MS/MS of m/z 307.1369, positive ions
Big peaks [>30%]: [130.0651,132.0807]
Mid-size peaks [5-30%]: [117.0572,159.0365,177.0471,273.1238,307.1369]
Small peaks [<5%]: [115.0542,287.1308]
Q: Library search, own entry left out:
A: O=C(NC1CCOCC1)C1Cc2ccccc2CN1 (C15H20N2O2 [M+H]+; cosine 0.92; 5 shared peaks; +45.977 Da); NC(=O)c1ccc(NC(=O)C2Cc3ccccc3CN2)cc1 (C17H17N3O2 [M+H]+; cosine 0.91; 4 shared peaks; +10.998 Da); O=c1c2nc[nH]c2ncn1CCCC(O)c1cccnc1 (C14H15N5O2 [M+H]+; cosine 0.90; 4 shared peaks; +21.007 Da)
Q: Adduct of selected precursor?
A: [M+H]+
Q: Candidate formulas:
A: C7H18ClF3N8 (+0.4 ppm), C15H16F2N4O (+1.3 ppm), C17H22O3S (+2.1 ppm); 15 CHNOPSFCl formulas within 5 ppm
Q: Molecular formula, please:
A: C15H16F2N4O
Q: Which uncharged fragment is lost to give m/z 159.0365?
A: C9H12N2
Q: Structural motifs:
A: amide, pyridine, pyrazole
Q: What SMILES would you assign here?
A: Cn1nc(C(=O)NC(c2cccnc2)C2CC2)cc1C(F)F
Q: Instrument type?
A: Orbitrap ID-X
Q: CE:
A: NCE 30%
